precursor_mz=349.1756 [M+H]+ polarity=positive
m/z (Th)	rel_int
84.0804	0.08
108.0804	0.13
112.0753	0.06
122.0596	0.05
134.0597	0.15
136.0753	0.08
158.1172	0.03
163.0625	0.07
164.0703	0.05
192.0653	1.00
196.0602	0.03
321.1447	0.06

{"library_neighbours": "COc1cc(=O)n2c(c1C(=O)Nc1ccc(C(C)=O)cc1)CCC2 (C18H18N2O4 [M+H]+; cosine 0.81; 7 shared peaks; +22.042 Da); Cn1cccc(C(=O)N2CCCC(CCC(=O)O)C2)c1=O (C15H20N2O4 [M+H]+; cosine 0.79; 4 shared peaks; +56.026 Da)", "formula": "C18H24N2O5", "diagnostic_ions": "84.0804 = tetrahydropyridinium (piperidine type)", "smiles": "CCOC(=O)C1CCCN(C(=O)c2c(OC)cc(=O)n3c2CCC3)C1", "name": "ethyl 1-(7-methoxy-5-oxo-1,2,3,5-tetrahydroindolizine-8-carbonyl)piperidine-3-carboxylate", "instrument": "Orbitrap ID-X", "collision_energy": "NCE 60%"}
